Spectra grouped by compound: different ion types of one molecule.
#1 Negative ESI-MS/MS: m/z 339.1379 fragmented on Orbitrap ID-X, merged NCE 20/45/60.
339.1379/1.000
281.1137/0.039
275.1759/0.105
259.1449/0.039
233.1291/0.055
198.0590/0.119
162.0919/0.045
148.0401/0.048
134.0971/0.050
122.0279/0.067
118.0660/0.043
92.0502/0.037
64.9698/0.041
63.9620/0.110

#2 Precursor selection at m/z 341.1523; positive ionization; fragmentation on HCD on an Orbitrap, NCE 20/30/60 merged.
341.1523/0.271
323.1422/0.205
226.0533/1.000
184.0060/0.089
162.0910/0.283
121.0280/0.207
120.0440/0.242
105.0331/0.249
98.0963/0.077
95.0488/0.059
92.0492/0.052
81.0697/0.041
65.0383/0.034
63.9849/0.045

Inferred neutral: 340.1452 from 339.1379 as [M-H]-, 340.1450 from 341.1523 as [M+H]+
What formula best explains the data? C16H24N2O4S
Which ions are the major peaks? from the [M-H]- precursor, 198.0590 C9H12NO2S-, 162.0919 C10H12NO-, 134.0971 C9H12N-, 122.0279 C3H8NO2S-, 63.9620 O2S-
Structure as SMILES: CC(C)NS(=O)(=O)c1ccc(C(=O)N2CCC(C)C(O)C2)cc1
